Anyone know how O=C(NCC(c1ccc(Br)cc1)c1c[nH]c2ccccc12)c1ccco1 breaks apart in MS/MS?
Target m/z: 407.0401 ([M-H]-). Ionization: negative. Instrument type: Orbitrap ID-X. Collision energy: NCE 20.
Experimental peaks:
big peaks (above 30% of base peak): 78.9181 [Br-]; 407.0377 [C21H16BrN2O2-]; 110.0238 [C5H4NO2-]
mid-size peaks (5-30%): 297.9853; 132.0444; 284.0058 [C15H11BrN-]; 41.9979 [CNO-]; 282.9984 [C15H10BrN-]
small peaks (below 5%): 269.9912
